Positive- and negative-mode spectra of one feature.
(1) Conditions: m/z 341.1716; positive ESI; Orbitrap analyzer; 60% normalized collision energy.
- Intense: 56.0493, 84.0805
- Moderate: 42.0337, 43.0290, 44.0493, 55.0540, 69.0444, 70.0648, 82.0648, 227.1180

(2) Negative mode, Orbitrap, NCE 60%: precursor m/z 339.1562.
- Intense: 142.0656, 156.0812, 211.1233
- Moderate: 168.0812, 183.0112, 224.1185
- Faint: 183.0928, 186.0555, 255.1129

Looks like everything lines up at 340.1643 from 341.1716 as [M+H]+, 340.1635 from 339.1562 as [M-H]- neutral.
Molecular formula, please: C17H20N6O2
Product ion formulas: from the [M-H]- precursor, 211.1233 C14H15N2-; 186.0555 C11H8NO2-; 168.0812 C12H10N-; 156.0812 C11H10N-; 142.0656 C10H8N-
Structure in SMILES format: Cn1nnc(CN2CCC(c3c[nH]c4ccc(C(=O)O)cc34)CC2)n1
